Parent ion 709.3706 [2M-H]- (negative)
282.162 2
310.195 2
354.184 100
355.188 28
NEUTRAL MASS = 355.1896
FORMULA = C20H25N3O3
GROUPS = carboxylic acid, amide, benzene ring, pyrazole
NAME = 3-[4-(3-cyclohexyl-1-methyl-1H-pyrazole-4-amido)phenyl]propanoic acid
SMILES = c1(CCC(=O)O)ccc(NC(=O)c2cn(C)nc2C2CCCCC2)cc1
INSTRUMENT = Bruker timsTOF Pro 2
COLLISION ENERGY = stepped 20/40/60 eV
CCS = 270.3
